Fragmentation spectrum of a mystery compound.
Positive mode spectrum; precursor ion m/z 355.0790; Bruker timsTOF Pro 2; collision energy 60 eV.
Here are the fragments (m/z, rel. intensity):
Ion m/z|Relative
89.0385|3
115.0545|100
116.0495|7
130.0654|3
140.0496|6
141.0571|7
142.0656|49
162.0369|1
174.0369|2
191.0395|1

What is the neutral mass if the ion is [M+H]+? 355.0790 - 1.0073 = 354.0717 Da.
Searched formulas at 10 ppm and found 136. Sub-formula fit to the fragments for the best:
C16H14N6S2 -1.2 ppm, 100%
C15H10N6O5 +1.3 ppm, 100%
C15H18N2O4S2 +2.6 ppm, 100%
Coverage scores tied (C15H18N2O4S2, C16H14N6S2); formula set to C15H18N2O4S2 (+2.6 ppm, RDBE 8).
Given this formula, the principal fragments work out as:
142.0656 C10H8N+, loss of C5H11NO4S2
140.0496 C10H6N+, loss of C5H13NO4S2
130.0654 C9H8N+, loss of C6H11NO4S2
Give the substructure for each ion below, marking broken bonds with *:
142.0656 *c1cccc2cc(C)cnc12
140.0496 *c1cccc2cc(C)cnc12
130.0654 *c1cnc2c(*)cccc2c1
We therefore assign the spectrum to Cc1cnc2c(S(=O)(=O)NCC3CCS(=O)(=O)C3)cccc2c1, a compound of formula C15H18N2O4S2.
